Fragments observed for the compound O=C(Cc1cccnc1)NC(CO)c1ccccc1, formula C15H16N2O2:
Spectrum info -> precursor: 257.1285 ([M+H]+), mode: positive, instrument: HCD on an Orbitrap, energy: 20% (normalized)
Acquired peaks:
strong (>30%): 137.0708 [C7H9N2O+] 257.1284 [C15H17N2O2+]
medium (5-30%): 120.0443 [C7H6NO+] 121.0647 [C8H9O+]
weak (<5%): 103.0541 [C8H7+] 120.0807 [C8H10N+]
